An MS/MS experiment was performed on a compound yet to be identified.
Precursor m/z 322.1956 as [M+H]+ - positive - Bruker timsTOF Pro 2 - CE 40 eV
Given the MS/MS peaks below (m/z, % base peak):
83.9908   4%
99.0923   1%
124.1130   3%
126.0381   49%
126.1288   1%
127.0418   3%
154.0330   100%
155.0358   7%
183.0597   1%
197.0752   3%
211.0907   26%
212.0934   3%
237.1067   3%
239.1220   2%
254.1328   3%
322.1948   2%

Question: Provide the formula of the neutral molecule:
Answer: C17H27N3OS
Question: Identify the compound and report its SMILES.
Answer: CC(C)c1ncc(C(=O)N2CCCN(C3CCCC3)CC2)s1
